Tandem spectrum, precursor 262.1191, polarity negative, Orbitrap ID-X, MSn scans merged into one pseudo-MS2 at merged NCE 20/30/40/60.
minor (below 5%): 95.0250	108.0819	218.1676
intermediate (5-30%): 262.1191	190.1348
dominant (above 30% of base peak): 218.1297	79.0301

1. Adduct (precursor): [M-H]-
2. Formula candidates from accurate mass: C7H18N7O2P (+1.6 ppm), C13H17N3O3 (-2.3 ppm), C8H17F4N3O2 (+2.6 ppm); 6 CHNOPSFCl formulas within 5 ppm
3. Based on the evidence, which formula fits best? C13H17N3O3
4. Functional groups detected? carboxylic acid; amide
5. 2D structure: O=C(NC(C(=O)O)C1CCCCC1)c1cnccn1
